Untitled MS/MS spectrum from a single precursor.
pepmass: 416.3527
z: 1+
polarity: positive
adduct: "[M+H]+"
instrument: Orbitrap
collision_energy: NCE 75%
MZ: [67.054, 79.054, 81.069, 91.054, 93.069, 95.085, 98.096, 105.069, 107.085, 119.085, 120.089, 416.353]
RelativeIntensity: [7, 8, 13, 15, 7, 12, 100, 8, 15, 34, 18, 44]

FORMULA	C27H45NO2
SMILES	C1C(C)CCC2C(C)C3CCC4C(CC5C4CC(O)C4CC(O)CCC45C)C3CN12
NAME	Hupehenine
MAIN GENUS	Fritillaria
